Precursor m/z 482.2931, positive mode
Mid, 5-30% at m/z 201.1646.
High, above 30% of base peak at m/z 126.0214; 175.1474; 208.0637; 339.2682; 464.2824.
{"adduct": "[M+H-H2O]+", "neutral_mass": "499.2968", "candidate_formulas": "C26H45NO6S (-0.7 ppm), C24H39F2N5O4 (-1.2 ppm), C27H41N5O2S (-3.4 ppm); 52 CHNOPSFCl formulas within 5 ppm", "formula": "C26H45NO6S", "precursor_ion": "C26H44NO5S+", "fragments": "464.2824 C26H42NO4S+, 208.0637 C7H14NO4S+, 126.0214 C2H8NO3S+", "class": "Bile acids, alcohols and derivatives", "np_class": "Terpenoids > Steroids", "smiles": "CC(CCC(=O)NCCS(=O)(=O)O)C1CCC2C3C(O)CC4CC(O)CCC4(C)C3CCC12C", "main_family": "Hominidae", "instrument": "Orbitrap ID-X", "collision_energy": "20% (normalized)"}
